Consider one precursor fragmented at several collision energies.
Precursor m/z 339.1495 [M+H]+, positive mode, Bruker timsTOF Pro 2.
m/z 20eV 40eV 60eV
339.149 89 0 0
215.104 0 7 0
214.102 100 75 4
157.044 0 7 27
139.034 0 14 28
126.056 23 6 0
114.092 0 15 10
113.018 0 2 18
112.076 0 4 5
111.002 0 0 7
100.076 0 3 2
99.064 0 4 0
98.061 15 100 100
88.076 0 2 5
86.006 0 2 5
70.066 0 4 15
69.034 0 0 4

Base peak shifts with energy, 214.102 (C9H16N3OS+) first, then 98.061 (C5H8NO+) at the top of the ramp.
FRAGMENTS: 214.102 C9H16N3OS+; 157.044 C6H9N2OS+; 139.034 C6H7N2S+; 126.056 C6H8NO2+; 114.092 C6H12NO+; 113.018 C4H5N2S+; 98.061 C5H8NO+; 70.066 C4H8N+
FORMULA: C15H22N4O3S
SMILES: C1CC(=O)N(CC(=O)N(CC2CN(C)CCO2)c2nccs2)C1
